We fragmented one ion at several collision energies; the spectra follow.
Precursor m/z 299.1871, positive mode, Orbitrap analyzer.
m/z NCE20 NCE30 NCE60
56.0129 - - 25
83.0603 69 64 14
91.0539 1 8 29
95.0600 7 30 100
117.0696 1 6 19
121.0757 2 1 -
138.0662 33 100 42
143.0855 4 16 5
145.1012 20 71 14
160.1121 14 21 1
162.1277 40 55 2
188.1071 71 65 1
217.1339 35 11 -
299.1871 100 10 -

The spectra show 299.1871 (C17H23N4O+) as the strongest signal at low energy, with 95.0600 (C5H7N2+) taking its place at high energy.
Give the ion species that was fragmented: [M+H]+. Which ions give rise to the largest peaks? 217.1339 C13H17N2O+; 188.1071 C12H14NO+; 162.1277 C11H16N+; 160.1121 C11H14N+; 145.1012 C11H13+; 143.0855 C11H11+; 138.0662 C6H8N3O+; 117.0696 C9H9+. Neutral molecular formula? C17H22N4O. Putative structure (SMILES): Cn1nccc1CNC(=O)N1CCC(Cc2ccccc2)C1.
